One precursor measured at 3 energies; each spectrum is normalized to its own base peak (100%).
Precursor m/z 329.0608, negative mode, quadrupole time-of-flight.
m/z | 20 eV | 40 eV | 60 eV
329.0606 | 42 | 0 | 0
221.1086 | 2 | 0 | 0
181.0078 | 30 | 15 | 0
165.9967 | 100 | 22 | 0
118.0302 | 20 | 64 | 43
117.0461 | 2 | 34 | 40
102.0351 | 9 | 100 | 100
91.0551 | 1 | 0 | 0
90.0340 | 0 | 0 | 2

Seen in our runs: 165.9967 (C7H4NO2S-) tops the low-energy scan, 102.0351 (C7H4N-) tops the high-energy scan.
1. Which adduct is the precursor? [M-H]-
2. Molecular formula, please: C16H14N2O4S
3. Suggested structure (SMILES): N#Cc1ccc(S(=O)(=O)NC(Cc2ccccc2)C(=O)O)cc1
